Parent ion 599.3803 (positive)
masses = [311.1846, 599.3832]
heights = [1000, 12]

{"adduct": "[2M+Na]+", "formula": "C16H24N4O", "precursor_ion": "C32H48N8NaO2+", "fragments": "311.1846 C16H24N4NaO+", "rdbe": "7", "instrument": "Bruker timsTOF Pro 2", "collision_energy": "stepped 20/40/60 eV", "ccs": "238.7"}
